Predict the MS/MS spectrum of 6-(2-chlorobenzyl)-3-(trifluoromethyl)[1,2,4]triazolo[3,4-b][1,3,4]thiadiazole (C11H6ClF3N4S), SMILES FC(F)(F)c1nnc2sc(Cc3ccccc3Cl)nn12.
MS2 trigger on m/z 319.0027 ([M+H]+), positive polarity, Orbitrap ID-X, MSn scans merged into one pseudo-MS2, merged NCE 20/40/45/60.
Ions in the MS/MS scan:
[63.0228, 12]
[65.0385, 4]
[72.9838, 10]
[89.0384, 30] (C7H5+)
[90.0462, 14]
[98.9994, 16]
[102.9699, 4]
[125.0150, 100] (C7H6Cl+)
[151.0181, 2]
[162.9735, 7]
[180.9840, 15]
[240.9874, 4]
[319.0022, 30] (C11H7ClF3N4S+)
